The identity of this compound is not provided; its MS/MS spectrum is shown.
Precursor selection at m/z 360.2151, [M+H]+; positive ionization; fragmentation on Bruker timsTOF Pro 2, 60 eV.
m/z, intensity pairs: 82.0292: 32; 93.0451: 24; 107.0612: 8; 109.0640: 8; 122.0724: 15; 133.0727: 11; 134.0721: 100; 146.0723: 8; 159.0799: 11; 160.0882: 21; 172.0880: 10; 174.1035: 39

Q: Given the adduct [M+H]+, what is the neutral mass? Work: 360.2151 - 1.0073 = 359.2078 Da.
How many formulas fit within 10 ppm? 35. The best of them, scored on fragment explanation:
C17H25N7O2 +2.4 ppm, 100%
C21H29NO4 -5.1 ppm, 86%
C22H25N5 -8.8 ppm, 85%
Flag: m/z 93.0451 has no C21H29NO4-derived formula; C17H25N7O2 gives C5H5N2+.
Assigned: C17H25N7O2; ppm error +2.4; rings + double bonds 9.
Assigned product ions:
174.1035 C10H12N3+, loss of C7H14N4O2
172.0880 C10H10N3+, loss of C7H16N4O2
160.0882 C9H10N3+, loss of C8H16N4O2
134.0721 C7H8N3+, loss of C10H18N4O2
122.0724 C6H8N3+, loss of C11H18N4O2
93.0451 C5H5N2+, loss of C12H21N5O2
82.0292 C4H4NO+, loss of C13H22N6O
Interpreted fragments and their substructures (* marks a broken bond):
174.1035 *CC1CC(*)CN1c1cc(C)ncn1
172.0880 *CC1CC(*)CN1c1cc(C)ncn1
160.0882 *C1CC(*)N(c2cc(C)ncn2)C1
122.0724 *CN(*)c1cc(C)ncn1
Answer: C17H25N7O2, CCn1nnc(C)c1C(=O)NCC1CC(OC)CN1c1cc(C)ncn1
